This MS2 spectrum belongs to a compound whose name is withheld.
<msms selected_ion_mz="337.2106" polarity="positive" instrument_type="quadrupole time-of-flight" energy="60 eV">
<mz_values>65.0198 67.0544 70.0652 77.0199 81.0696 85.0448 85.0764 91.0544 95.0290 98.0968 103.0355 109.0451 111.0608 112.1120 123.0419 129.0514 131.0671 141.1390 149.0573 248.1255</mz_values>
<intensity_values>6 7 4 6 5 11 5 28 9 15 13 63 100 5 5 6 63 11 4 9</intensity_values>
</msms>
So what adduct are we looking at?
[M+H]+
Calculate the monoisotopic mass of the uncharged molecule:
336.2025
Assign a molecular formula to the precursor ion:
C16H28F3N2O2+
What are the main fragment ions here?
131.0671 C7H9F2+, 111.0608 C7H8F+, 109.0451 C7H6F+
m/z 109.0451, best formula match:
C7H6F+
What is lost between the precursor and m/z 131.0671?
C9H19FN2O2
Which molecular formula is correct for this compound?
C16H27F3N2O2
Number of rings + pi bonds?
3
Annotated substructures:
amide; alcohol; tertiary amine; piperazine; trifluoromethyl
Give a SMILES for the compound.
CC(C)(O)CN1CCN(C(=O)C2CCCC(C(F)(F)F)C2)CC1
